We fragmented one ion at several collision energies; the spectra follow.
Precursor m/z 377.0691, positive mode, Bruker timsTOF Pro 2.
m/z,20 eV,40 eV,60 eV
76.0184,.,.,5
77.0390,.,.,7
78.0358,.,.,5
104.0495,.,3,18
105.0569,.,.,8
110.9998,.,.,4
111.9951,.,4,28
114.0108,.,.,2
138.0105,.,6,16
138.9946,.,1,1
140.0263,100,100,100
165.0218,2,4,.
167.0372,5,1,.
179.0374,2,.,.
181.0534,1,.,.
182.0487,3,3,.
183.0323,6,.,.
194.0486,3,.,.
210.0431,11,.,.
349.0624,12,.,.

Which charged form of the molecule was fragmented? [M+H]+
Major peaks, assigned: 140.0263 C7H7ClN+; 138.0105 C7H5ClN+; 111.9951 C5H3ClN+; 104.0495 C7H6N+
Which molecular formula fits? C16H14Cl2N6O
What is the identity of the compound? 2-[5-(4-chlorophenyl)-2H-1,2,3,4-tetrazol-2-yl]-N-[(1S)-1-(5-chloropyridin-2-yl)ethyl]acetamide
Connectivity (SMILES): CC(NC(=O)Cn1nnc(-c2ccc(Cl)cc2)n1)c1ccc(Cl)cn1
